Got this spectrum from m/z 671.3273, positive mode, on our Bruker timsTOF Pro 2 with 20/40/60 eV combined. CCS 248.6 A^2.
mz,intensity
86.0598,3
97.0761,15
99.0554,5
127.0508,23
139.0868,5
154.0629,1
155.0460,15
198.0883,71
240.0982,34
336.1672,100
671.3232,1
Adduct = [2M+H]+
Neutral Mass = 335.1594
Formula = C15H21N5O4
Smiles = Cc1n[nH]c(C)c1C1COCCN1C(=O)CN1C(=O)CN(C)C1=O
